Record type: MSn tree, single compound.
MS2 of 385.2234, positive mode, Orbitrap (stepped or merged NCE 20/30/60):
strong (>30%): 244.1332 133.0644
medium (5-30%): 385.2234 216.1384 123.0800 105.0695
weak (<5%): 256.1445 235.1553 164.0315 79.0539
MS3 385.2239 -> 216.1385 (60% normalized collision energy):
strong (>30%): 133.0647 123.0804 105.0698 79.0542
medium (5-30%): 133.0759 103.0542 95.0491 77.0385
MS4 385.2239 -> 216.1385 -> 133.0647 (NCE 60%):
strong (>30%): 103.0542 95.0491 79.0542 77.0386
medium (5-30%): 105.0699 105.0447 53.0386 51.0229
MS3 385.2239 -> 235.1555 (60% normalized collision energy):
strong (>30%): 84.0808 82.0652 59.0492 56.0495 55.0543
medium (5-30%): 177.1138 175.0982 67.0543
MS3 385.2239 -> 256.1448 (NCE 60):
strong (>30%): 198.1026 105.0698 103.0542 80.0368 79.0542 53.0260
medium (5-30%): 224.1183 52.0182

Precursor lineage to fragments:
C21H29N4O3+ -(C7H11N3O2)-> C14H18NO+ -(C5H9N)-> C9H9O+
C21H29N4O3+ -(C9H10O2)-> C12H19N4O+
How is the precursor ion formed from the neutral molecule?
[M+H]+
Chemical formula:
C21H28N4O3
Canonical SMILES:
COCCn1ccc(NC(=O)C2CCCN(C(=O)c3cc(C)cc(C)c3)C2)n1
